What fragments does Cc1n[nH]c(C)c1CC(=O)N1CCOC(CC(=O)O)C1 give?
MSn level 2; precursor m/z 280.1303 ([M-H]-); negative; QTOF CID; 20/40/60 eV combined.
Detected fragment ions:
107.061 8
135.057 14
144.067 100
153.068 70
236.140 4
280.130 36
CCS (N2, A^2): 161.7
